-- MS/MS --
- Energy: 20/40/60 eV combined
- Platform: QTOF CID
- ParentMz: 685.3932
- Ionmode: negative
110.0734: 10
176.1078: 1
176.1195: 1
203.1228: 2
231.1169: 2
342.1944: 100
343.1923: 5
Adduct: [2M-H]-
Formula: C18H25N5O2
Fragments: 342.1944 C18H24N5O2-, 110.0734 C5H8N3-
Smiles: C(=O)(NC(C)(C)C)c1ccc(NCC(=O)Nc2cc(C)nn2C)cc1
